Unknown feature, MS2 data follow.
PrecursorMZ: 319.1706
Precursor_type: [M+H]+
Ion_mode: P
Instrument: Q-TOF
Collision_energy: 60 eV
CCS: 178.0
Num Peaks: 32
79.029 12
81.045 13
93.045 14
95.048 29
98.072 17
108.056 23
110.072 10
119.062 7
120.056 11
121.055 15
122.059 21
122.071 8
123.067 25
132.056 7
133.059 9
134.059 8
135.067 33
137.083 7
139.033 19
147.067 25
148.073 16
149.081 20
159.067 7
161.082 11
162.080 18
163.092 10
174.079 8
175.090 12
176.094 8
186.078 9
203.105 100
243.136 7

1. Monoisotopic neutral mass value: 318.1627
2. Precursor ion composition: C15H23N6S+
3. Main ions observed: 203.105 C9H11N6+, 108.056 C5H6N3+, 98.072 C4H8N3+, 95.048 C4H5N3+, 81.045 C4H5N2+
4. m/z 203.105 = C9H11N6+
5. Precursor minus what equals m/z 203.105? C6H12S
6. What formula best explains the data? C15H22N6S
7. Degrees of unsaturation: 8
8. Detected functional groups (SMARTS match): aniline nitrogen, thioether, pyrazole, pyrimidine
9. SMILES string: Nc1cc(C)nn1-c1cc(N2CCSC(C(C)C)C2)ncn1
